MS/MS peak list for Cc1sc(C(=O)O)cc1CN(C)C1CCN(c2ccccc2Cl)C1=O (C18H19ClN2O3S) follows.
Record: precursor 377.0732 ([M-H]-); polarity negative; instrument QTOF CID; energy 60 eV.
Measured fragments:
90.0358   28 C6H4N-, 109.0099   7, 111.0273   9 C6H7S-, 118.0641   11, 118.0770   8, 126.0128   100 C6H5ClN-, 128.0503   7 C9H6N-, 132.0433   9, 162.0111   6 C9H5ClN-
CCS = 185.7
